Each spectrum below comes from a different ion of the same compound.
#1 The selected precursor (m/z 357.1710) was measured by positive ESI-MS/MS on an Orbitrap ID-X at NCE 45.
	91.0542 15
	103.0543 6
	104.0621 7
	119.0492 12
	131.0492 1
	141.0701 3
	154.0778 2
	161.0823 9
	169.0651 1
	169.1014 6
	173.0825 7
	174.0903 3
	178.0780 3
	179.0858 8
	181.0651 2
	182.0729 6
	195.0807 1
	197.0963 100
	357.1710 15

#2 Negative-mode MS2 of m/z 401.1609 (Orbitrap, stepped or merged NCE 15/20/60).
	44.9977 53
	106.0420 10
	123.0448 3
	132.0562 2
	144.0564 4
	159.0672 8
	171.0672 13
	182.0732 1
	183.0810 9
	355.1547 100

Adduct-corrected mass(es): 356.1637 from 357.1710 as [M+H]+; 356.1627 from 401.1609 as [M+HCOO]-.
FORMULA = C22H20N4O
FRAGMENTS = from the [M+HCOO]- precursor, 355.1547 C22H19N4O-, 183.0810 C13H11O-, 171.0672 C9H7N4-, 159.0672 C8H7N4-, 144.0564 C8H6N3-
SMILES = Nc1ccc2ncnc(NCCc3ccc(Oc4ccccc4)cc3)c2c1
